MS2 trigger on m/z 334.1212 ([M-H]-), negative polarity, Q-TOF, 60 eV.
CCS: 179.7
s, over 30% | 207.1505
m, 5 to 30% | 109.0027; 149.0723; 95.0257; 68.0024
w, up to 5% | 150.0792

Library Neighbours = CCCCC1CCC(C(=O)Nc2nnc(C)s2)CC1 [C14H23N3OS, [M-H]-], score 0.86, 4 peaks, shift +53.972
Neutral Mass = 335.1279
Formula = C14H20F3N3OS
Rdbe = 5
Smiles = CC(C)(C)C1CCC(C(=O)Nc2nnc(C(F)(F)F)s2)CC1
Name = 4-tert-butyl-N-[5-(trifluoromethyl)-1,3,4-thiadiazol-2-yl]cyclohexane-1-carboxamide
